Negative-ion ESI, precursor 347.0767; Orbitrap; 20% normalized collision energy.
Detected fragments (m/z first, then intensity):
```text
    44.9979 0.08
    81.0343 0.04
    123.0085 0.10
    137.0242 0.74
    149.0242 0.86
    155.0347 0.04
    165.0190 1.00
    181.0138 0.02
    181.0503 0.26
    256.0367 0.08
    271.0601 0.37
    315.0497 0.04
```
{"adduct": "[M-H]-", "formula": "C17H16O8", "groups": "carboxylic acid; ester; phenol; methoxy; benzene ring", "smiles": "COC(=O)c1c(O)cc(C)cc1Oc1c(OC)cc(O)cc1C(=O)O"}
